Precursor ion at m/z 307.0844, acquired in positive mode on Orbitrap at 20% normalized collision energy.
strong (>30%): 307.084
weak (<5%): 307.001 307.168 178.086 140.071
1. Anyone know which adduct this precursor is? [M+H]+
2. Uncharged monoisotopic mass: 306.0771
3. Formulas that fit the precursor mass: C15H15ClN2O3 (0.0 ppm), C14H15N2O4P (+0.6 ppm), C13H17ClF2N2S (+0.7 ppm), C9H18F3N2O2PS (-2.4 ppm), C8H21Cl2N4O2P (-2.6 ppm); 30 CHNOPSFCl formulas within 5 ppm
4. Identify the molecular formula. C15H15ClN2O3
5. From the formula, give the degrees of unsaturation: 9
